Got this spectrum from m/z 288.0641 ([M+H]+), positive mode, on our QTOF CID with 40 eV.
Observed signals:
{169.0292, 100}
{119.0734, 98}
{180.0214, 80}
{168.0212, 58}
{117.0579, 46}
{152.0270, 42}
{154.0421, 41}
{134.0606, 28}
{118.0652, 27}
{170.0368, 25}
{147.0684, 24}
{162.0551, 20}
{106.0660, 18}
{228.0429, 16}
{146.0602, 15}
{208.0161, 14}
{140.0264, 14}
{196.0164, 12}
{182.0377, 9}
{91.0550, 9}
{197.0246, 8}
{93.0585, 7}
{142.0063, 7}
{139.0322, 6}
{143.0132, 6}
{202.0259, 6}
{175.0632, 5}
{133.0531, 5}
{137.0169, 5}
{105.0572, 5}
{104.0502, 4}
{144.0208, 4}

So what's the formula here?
C12H14ClNO5
Losses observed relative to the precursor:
C2H4O2 (acetic acid) to 228.0429
In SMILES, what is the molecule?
COC(C)C(=O)Nc1ccc(OCC(=O)O)c(Cl)c1
Substance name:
2-[2-chloro-4-(2-methoxypropanamido)phenoxy]acetic acid
